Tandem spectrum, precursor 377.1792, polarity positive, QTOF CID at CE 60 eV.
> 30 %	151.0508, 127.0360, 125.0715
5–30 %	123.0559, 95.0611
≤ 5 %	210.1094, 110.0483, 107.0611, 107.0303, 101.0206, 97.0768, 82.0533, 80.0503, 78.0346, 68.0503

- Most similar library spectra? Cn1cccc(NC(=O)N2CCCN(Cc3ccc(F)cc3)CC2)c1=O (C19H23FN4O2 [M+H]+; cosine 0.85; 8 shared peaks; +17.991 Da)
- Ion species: [M+H]+
- Provide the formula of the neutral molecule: C19H22F2N4O2
- Top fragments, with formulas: 151.0508 C7H7N2O2+, 127.0360 C7H5F2+, 125.0715 C6H9N2O+
- What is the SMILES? Cn1cccc(NC(=O)NC2CCCN(Cc3c(F)cccc3F)C2)c1=O
